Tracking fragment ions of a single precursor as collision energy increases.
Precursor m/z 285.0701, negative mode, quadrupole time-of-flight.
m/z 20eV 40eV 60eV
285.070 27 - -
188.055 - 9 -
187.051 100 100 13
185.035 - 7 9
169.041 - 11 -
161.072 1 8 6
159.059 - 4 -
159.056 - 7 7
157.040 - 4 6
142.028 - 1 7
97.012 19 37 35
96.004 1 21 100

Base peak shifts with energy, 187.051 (C10H7N2O2-) first, then 96.004 (C5H4S-) at the top of the ramp.
Question: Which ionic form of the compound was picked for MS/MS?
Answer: [M-H]-
Question: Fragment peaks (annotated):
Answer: 187.051 C10H7N2O2-, 169.041 C10H5N2O-, 97.012 C5H5S-, 96.004 C5H4S-
Question: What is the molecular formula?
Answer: C15H14N2O2S
Question: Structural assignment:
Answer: O=C(Cc1cccs1)Nc1ccc2c(c1)CCC(=O)N2
Question: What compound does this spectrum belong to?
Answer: N-(2-oxo-1,2,3,4-tetrahydroquinolin-6-yl)-2-(thiophen-2-yl)acetamide
